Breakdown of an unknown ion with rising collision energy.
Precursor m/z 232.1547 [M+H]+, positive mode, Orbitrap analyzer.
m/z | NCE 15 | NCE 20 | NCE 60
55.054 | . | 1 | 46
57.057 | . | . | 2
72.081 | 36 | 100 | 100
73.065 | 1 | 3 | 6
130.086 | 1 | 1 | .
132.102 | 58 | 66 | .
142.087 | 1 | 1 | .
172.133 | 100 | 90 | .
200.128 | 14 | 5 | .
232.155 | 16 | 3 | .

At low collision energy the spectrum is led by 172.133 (C9H18NO2+); at high energy, 72.081 (C4H10N+) takes over.
1. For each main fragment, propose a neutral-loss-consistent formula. 200.128 C10H18NO3+, 172.133 C9H18NO2+, 132.102 C6H14NO2+, 72.081 C4H10N+, 55.054 C4H7+
2. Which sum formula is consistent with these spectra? C11H21NO4
3. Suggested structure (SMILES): C(O)(C(=O)NC(C(=O)OC)C(C)C)C(C)C
